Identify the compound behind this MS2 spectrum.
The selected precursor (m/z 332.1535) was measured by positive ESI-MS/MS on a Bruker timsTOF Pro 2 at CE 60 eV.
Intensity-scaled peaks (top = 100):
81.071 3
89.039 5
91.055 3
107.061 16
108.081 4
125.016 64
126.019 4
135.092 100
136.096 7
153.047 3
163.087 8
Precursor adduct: [M+H]+. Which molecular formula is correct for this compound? C18H22ClN3O. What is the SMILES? CC(C)(NC(=O)Cc1n[nH]c2c1CCCC2)c1cccc(Cl)c1. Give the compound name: N-[2-(3-chlorophenyl)propan-2-yl]-2-(4,5,6,7-tetrahydro-1H-indazol-3-yl)acetamide.
